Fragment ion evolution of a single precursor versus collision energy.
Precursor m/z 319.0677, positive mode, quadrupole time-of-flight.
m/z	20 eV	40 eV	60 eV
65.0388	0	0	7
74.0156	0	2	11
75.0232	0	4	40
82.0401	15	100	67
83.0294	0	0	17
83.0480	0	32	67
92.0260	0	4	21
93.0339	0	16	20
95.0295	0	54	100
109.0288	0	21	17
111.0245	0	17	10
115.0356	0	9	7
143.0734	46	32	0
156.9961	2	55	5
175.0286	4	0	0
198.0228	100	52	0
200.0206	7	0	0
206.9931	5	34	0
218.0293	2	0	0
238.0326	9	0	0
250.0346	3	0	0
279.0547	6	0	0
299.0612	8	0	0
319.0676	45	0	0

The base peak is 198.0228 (C8H8NO3S+) when the collision energy is low and 95.0295 (C6H4F+) when it is high.
- Ionization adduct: [M+H]+
- Which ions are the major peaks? 206.9931 C7H5F2O3S+; 198.0228 C8H8NO3S+; 156.9961 C6H5O3S+; 95.0295 C6H4F+; 93.0339 C6H5O+; 82.0401 C3H4N3+; 75.0232 C6H3+
- State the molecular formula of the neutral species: C11H12F2N4O3S
- Give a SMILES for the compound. CN(Cc1nnc[nH]1)S(=O)(=O)c1ccccc1OC(F)F
- Compound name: 2-(difluoromethoxy)-N-methyl-N-[(4H-1,2,4-triazol-3-yl)methyl]benzene-1-sulfonamide
